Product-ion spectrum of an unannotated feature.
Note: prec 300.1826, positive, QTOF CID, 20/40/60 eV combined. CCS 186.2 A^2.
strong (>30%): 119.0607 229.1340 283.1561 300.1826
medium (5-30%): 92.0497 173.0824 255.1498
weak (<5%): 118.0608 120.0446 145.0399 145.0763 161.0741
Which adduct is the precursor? [M+H]+. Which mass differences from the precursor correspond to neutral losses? H3N (ammonia) to 283.1561. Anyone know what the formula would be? C16H21N5O. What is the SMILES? NCc1nc(-c2ccc(NC(=O)CCC3CCC3)cc2)n[nH]1.
